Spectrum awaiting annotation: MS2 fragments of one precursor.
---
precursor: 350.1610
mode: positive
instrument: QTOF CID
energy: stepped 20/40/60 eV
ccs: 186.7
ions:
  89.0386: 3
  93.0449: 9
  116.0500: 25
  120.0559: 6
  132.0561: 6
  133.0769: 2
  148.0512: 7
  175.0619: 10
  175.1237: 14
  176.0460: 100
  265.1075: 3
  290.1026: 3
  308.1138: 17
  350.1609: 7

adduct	[M+H]+
fragments	308.1138 C16H14N5O2+; 176.0460 C8H6N3O2+; 175.1237 C11H15N2+; 175.0619 C8H7N4O+; 116.0500 C8H6N+
neutral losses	C3H6 (propene) to 308.1138
formula	C19H19N5O2
rdbe	13
groups	amide; phenol; nitrile; benzene ring; pyridine; pyrazole
smiles	CC(C)N(Cc1ccc(C#N)cc1)C(=O)c1cnc2c(cnn2C)c1O
